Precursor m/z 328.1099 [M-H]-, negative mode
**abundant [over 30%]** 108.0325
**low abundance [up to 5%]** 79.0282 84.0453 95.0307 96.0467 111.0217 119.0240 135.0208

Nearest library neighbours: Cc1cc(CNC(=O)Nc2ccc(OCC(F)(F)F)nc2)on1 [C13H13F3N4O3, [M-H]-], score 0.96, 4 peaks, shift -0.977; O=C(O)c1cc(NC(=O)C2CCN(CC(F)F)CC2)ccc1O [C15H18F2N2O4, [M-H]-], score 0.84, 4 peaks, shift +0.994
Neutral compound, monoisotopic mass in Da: 329.1176
Candidate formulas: C17H16FN3O3 (-1.2 ppm), C8H18F2N7O3P (-1.5 ppm), C19H20ClNO2 (-3.3 ppm), C17H19ClF3N (+4.1 ppm), C12H20ClN7S (-5.4 ppm); 56 CHNOPSFCl formulas within 10 ppm
What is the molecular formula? C17H16FN3O3
Assign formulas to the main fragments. 119.0240 C6H3N2O-; 108.0325 C5H4N2O-
Proposed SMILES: O=C(CNC(=O)C1CC1)Nc1ccc(Oc2ccc(F)cc2)cn1
Instrument: Bruker timsTOF Pro 2
Which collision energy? 60 eV
Collision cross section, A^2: 188.7
